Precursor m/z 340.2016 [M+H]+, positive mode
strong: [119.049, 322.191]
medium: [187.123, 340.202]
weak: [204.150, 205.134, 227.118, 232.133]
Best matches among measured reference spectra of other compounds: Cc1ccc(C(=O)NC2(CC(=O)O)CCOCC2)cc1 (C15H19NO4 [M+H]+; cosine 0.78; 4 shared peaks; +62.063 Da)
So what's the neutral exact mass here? 339.1947
Possible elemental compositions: C20H25N3O2 (-1.0 ppm), C11H27FN7O2P (-1.4 ppm), C15H25F4N3O (+2.8 ppm); 14 CHNOPSFCl formulas within 5 ppm
Formula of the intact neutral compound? C20H25N3O2
Fragment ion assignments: 322.191 C20H24N3O+; 232.133 C14H18NO2+; 227.118 C14H15N2O+; 187.123 C12H15N2+; 119.049 C8H7O+
What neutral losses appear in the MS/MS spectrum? H2O (water) to 322.191
What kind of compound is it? Benzene and substituted derivatives / Anilides
Inferred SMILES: O=C(CCCCCNC(=O)c1ccc(C)cc1)Nc1ccccc1N
Instrument: Orbitrap ID-X
Energy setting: NCE 20
